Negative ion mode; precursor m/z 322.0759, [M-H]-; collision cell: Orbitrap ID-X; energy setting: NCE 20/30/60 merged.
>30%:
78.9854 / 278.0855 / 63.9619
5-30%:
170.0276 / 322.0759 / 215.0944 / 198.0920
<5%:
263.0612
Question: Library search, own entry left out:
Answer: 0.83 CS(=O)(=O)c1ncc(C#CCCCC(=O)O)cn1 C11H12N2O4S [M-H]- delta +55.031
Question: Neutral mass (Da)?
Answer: 323.0827
Question: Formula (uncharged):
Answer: C15H17NO5S
Question: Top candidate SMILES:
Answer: CS(=O)(=O)c1cc(NC(=O)CC2C=CCC2)cc(C(=O)O)c1
